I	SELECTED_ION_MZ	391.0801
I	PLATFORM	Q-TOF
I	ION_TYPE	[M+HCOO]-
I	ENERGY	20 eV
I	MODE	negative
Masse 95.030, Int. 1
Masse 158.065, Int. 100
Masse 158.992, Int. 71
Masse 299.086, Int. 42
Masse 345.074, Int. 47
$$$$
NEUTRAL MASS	346.0821
CANDIDATE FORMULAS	C14H19FN2O3S2 (-0.6 ppm), C16H14N2O7 (+5.2 ppm), C9H15ClN10OS (-5.9 ppm); 111 CHNOPSFCl formulas within 10 ppm
FORMULA	C14H19FN2O3S2
SMILES	CC(C)(C)NC(=O)C1CSCN1S(=O)(=O)c1cccc(F)c1
NAME	N-tert-butyl-3-(3-fluorobenzenesulfonyl)-1,3-thiazolidine-4-carboxamide
